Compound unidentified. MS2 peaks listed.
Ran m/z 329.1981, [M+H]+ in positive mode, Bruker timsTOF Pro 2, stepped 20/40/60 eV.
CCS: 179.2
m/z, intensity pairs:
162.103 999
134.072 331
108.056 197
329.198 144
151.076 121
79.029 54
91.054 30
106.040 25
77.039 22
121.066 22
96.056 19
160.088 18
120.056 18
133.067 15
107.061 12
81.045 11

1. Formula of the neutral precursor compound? C18H24N4O2
2. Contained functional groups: methoxy; secondary amine; aniline nitrogen; benzene ring; piperidine; pyrimidine
3. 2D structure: COc1cc(CNC2CCCN(c3ncccn3)C2)cc(OC)c1
4. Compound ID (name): N-[(3,5-dimethoxyphenyl)methyl]-1-(pyrimidin-2-yl)piperidin-3-amine
